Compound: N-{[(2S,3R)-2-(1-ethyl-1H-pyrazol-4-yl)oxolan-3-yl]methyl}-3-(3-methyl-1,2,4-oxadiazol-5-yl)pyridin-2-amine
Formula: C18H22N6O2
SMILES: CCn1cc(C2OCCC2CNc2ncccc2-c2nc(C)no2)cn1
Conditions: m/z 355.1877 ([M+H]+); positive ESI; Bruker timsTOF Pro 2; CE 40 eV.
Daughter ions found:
78.0348 8% "C5H4N+"; 93.0454 5% "C5H5N2+"; 94.0654 4% "C6H8N+"; 106.0294 33% "C6H4NO+"; 109.0766 6% "C6H9N2+"; 121.0400 6% "C6H5N2O+"; 121.0767 6% "C7H9N2+"; 133.0402 87% "C7H5N2O+"; 137.1081 8% "C8H13N2+"; 148.0512 45% "C7H6N3O+"; 149.1080 14% "C9H13N2+"; 151.0872 5% "C8H11N2O+"; 161.1079 5% "C10H13N2+"; 167.1185 66% "C9H15N2O+"; 179.1187 20% "C10H15N2O+"; 189.0777 100% "C9H9N4O+"
